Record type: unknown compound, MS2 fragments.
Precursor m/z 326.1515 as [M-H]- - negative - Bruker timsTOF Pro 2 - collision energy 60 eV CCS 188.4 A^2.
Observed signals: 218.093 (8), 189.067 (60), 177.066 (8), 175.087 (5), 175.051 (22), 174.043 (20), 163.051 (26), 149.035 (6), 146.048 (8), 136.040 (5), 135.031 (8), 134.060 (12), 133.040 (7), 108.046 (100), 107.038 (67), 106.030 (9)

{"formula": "C18H21N3O3", "groups": "amide; methoxy; aniline nitrogen; benzene ring; pyridine; piperazine", "smiles": "[nH]1cc(C(=O)N2CCN(c3ccccc3OC)CC2)c(C)cc1=O"}
